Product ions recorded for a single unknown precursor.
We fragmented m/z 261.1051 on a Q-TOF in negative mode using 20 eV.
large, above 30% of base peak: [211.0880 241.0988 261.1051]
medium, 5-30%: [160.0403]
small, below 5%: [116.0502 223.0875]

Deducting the [M-H]- adduct from the precursor gives 261.1051 + 1.0073 = 262.1124 Da.
Accurate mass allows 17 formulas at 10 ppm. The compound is C14H15FN2O2 (+2.4 ppm, 8 rings plus double bonds).
Observed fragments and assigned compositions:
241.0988 C14H13N2O2-, loss of hydrogen fluoride (FH)
211.0880 C13H11N2O-, loss of CH3FO
Likely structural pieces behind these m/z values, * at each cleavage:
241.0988 *C1CC(CO)N(C(=O)c2ccc3cc[nH]c3c2)C1
211.0880 *C1CC(*)N(C(=O)c2ccc3cc[nH]c3c2)C1
The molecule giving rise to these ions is O=C(c1ccc2cc[nH]c2c1)N1CC(F)CC1CO (C14H15FN2O2).
Stereochemical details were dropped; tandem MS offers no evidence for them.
